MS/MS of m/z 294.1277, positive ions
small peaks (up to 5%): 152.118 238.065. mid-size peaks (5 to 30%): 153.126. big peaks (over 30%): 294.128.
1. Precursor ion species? [M+H]+
2. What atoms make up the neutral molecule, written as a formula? C14H19N3O2S
3. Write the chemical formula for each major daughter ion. 238.065 C10H12N3O2S+; 153.126 C8H15N3+; 152.118 C8H14N3+
4. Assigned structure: Cn1nc(C(C)(C)C)cc1NS(=O)(=O)c1ccccc1
5. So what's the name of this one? N-(3-tert-butyl-1-methyl-1H-pyrazol-5-yl)benzenesulfonamide
6. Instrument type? Orbitrap ID-X
7. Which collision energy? NCE 20%
